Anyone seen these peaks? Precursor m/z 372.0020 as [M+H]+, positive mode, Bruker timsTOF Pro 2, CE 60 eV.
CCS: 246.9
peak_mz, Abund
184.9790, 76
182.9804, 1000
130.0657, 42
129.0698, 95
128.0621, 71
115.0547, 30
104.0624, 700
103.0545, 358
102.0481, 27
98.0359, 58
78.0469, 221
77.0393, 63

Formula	C13H14BrN3O3S
Smiles	C=CCn1c(S(=O)(=O)Cc2ccc(Br)cc2C)n[nH]c1=O
Name	3-[(4-bromo-2-methylphenyl)methanesulfonyl]-4-(prop-2-en-1-yl)-4,5-dihydro-1H-1,2,4-triazol-5-one
